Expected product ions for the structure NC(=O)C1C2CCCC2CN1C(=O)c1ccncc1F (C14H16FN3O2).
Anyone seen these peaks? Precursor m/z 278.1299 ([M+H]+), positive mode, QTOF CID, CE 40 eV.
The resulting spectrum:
peak_list <- data.frame(masses = c(81.071, 97.033, 98.041, 110.097, 124.020, 205.114, 213.103, 233.109),
  heights = c(11, 24, 92, 100, 39, 10, 29, 14),
  assignment = c("C6H9+", "C5H4FN+", "C5H5FN+", "C7H12N+", "C6H3FNO+", "C12H14FN2+", NA, "C13H14FN2O+"))
